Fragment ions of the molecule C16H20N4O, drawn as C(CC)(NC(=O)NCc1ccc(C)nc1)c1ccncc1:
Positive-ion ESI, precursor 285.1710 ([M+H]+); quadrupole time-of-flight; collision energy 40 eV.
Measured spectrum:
# TALL
149.0717, 163.0872, 134.0482
# MEDIUM
108.0709, 107.0737, 106.0534, 106.0659, 107.0608, 79.0430, 135.0923, 123.0924, 80.0507
